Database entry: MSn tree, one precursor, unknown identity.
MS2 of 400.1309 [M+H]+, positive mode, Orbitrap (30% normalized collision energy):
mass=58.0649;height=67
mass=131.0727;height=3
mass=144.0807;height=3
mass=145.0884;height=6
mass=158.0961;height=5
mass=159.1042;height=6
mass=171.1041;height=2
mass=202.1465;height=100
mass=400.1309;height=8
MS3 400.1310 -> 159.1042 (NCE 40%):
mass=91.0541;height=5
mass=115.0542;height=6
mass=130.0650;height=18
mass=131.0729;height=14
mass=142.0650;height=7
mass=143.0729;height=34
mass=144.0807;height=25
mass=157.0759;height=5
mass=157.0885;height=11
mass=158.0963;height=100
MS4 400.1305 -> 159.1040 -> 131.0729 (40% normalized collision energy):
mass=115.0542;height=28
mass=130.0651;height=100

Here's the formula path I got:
C18H21F3N3O2S+ -(C7H8F3N2O2S)-> C11H13N+ -(C2H4)-> C9H9N+
1. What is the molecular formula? C18H20F3N3O2S
2. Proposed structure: [nH]1cc(S(=O)(=O)N2c3ccc(C)cc3C3CN(C)CCC32)cc1C(F)(F)F
